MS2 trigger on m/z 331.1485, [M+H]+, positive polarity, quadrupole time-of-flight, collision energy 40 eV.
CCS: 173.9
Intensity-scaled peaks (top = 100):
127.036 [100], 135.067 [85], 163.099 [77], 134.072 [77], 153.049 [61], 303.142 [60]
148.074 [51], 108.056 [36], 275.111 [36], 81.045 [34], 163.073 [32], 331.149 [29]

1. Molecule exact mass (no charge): 330.1405
2. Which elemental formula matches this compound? C16H16F2N6
3. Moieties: aniline nitrogen, benzene ring, piperidine, pyrimidine, aryl fluoride
4. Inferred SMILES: C1(c2ccc(F)c(F)c2)CCCN(c2ncnc3c2nnn3C)C1
